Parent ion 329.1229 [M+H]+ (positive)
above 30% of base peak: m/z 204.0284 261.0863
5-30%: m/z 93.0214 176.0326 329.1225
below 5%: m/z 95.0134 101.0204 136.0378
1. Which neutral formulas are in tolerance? C14H15F3N4O2 (+2.8 ppm), C15H24Cl2F2O (-4.9 ppm), C11H22ClFN4O2S (+6.2 ppm); 59 CHNOPSFCl formulas within 10 ppm
2. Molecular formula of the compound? C14H15F3N4O2
3. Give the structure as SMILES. O=C(NCCCn1ccnc1)c1ccc(OCC(F)(F)F)nc1
4. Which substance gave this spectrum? N-[3-(1H-imidazol-1-yl)propyl]-6-(2,2,2-trifluoroethoxy)pyridine-3-carboxamide
5. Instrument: Bruker timsTOF Pro 2
6. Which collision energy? 20/40/60 eV combined
7. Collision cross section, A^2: 179.4
